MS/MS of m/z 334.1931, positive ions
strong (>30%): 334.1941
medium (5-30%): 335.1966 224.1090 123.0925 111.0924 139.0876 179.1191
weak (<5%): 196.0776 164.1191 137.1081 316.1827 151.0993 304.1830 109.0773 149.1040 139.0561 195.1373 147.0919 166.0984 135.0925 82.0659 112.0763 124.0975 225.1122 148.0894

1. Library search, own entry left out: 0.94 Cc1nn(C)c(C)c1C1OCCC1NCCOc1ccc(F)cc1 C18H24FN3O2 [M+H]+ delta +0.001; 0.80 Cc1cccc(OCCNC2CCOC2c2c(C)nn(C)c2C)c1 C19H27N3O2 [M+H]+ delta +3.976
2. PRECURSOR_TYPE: [M+H]+
3. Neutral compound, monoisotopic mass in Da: 333.1853
4. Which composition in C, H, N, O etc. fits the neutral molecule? C18H24FN3O2
5. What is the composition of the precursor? C18H25FN3O2+
6. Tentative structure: Cc1nn(C)c(C)c1C1OCCC1NCCOc1ccccc1F
7. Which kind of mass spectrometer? Bruker timsTOF Pro 2
8. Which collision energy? stepped 20/40/60 eV
9. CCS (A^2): 169.2
